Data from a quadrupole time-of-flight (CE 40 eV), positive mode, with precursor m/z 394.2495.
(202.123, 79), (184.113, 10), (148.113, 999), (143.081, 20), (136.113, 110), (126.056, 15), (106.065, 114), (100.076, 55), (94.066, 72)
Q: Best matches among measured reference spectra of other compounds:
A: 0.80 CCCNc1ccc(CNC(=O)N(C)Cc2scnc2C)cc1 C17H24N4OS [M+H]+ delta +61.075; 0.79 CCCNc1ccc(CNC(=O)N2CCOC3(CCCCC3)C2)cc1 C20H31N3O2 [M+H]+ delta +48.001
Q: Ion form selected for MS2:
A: [M+H]+
Q: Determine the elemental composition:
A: C24H31N3O2
Q: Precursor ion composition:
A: C24H32N3O2+
Q: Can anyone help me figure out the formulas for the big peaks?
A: 202.123 C13H16NO+, 148.113 C10H14N+, 136.113 C9H14N+, 106.065 C7H8N+, 94.066 C6H8N+
Q: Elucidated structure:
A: CCCNc1ccc(CNC(=O)N2CCCC3OC(c4ccccc4)CC32)cc1
Q: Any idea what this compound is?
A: rac-(2R,3aR,7aR)-2-phenyl-N-{[4-(propylamino)phenyl]methyl}-octahydrofuro[3,2-b]pyridine-4-carboxamide
